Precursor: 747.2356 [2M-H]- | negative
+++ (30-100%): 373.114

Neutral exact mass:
374.1213
Top-ranked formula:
C18H19FN4O2S
Elemental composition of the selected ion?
C36H37F2N8O4S2-
Assign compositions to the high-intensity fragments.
373.114 C18H18FN4O2S-
Instrument:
Bruker timsTOF Pro 2
Collision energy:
20/40/60 eV combined
Collision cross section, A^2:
258.2
